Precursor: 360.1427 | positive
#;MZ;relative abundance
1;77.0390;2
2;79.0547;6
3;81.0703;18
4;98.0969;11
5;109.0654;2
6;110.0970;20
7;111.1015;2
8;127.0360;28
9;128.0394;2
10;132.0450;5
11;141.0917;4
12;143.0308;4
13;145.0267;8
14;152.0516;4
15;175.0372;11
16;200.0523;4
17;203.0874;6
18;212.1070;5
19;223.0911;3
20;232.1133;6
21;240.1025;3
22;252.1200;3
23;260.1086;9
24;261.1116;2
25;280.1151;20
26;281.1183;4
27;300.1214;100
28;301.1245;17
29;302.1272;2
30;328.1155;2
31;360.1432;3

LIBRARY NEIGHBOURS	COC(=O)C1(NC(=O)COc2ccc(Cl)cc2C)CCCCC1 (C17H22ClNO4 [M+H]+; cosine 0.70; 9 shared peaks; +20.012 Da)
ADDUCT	[M+H]+
FORMULA	C17H20F3NO4
PRECURSOR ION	C17H21F3NO4+
FRAGMENTS	300.1214 C15H17F3NO2+; 110.0970 C7H12N+; 81.0703 C6H9+
RDBE	7
GROUPS	ester, amide, methoxy, benzene ring, trifluoromethyl
SMILES	COC(=O)C1(NC(=O)COc2ccccc2C(F)(F)F)CCCCC1
INSTRUMENT	Bruker timsTOF Pro 2
COLLISION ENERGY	20/40/60 eV combined
CCS	174.1
